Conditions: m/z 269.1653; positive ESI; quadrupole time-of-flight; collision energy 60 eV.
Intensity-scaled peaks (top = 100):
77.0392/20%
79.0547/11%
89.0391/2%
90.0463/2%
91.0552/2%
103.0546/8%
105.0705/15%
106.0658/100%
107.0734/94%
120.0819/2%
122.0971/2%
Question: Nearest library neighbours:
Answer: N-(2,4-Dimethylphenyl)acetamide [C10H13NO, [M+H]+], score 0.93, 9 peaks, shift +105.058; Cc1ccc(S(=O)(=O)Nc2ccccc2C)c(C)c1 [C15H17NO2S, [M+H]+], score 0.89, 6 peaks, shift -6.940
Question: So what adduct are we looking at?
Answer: [M+H-2H2O]+
Question: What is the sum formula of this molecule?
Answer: C17H24N2O3
Question: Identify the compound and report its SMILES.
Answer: COC(=O)CN1CCC(NC2CCOc3ccccc32)CC1
